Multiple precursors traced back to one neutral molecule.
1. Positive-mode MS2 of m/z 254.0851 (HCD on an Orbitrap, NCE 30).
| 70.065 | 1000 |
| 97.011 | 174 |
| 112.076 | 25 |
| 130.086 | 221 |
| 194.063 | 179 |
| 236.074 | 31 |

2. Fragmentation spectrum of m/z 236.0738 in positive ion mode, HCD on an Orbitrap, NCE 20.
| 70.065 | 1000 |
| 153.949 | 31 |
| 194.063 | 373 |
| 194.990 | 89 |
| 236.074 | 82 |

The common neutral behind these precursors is 253.0778 from 254.0851 as [M+H]+, 253.0771 from 236.0738 as [M+H-H2O]+.
- Which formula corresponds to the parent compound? C12H15NO3S
- What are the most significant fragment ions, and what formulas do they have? from the [M+H-H2O]+ precursor, 194.063 C10H12NOS+, 70.065 C4H8N+
- SMILES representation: c1(CC(=O)N2CCCC2CC(=O)O)ccsc1
